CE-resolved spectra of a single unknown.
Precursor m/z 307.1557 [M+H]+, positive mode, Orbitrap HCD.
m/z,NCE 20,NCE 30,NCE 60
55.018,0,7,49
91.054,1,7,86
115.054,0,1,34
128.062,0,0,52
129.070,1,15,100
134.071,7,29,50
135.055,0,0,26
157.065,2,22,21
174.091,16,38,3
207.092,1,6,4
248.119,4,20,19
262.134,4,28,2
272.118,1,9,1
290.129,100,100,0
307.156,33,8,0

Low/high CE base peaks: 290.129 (C18H16N3O+) / 129.070 (C10H9+).
{"fragments": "290.129 C18H16N3O+; 262.134 C17H16N3+; 248.119 C16H14N3+; 174.091 C11H12NO+; 157.065 C11H9O+; 134.071 C7H8N3+; 129.070 C10H9+; 128.062 C10H8+", "formula": "C18H18N4O", "name": "rac-4-methyl-6-{[(2R,3S)-6-oxo-2-phenylpiperidin-3-yl]amino}pyridine-3-carbonitrile", "smiles": "Cc1cc(NC2CCC(=O)NC2c2ccccc2)ncc1C#N"}
